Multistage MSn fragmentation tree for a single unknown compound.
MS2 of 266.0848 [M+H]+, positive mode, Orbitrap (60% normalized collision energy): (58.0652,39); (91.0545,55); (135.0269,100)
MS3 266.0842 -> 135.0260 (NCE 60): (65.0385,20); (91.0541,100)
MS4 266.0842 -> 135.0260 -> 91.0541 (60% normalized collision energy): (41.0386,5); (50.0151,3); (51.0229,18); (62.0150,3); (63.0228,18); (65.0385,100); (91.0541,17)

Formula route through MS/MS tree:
C13H16NO3S+ -(C5H9NO3)-> C8H7S+ -(CS)-> C7H7+
- Proposed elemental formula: C13H15NO3S
- Any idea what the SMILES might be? CC(C)(NC(=O)C1CSc2ccccc21)C(=O)O
